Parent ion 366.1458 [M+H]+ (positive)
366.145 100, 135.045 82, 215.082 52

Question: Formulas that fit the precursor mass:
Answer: C11H21FN7O4P (+2.3 ppm), C20H19N3O4 (+2.6 ppm), C15H19F4N3O3 (+6.2 ppm), C17H20F5NO2 (-7.9 ppm), C12H26F2NO7P (-8.1 ppm); 85 CHNOPSFCl formulas within 10 ppm
Question: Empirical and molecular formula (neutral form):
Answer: C20H19N3O4
Question: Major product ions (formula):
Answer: 215.082 C12H11N2O2+; 135.045 C8H7O2+
Question: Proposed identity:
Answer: N-[(1,3-dioxaindan-5-yl)methyl]-4-(4-oxo-3,4-dihydroquinazolin-2-yl)butanamide
Question: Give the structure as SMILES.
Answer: O=C(CCCc1nc2ccccc2c(=O)[nH]1)NCc1ccc2c(c1)OCO2
Question: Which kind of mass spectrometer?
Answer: Bruker timsTOF Pro 2
Question: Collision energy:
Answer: 20 eV
Question: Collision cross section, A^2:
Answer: 188.7
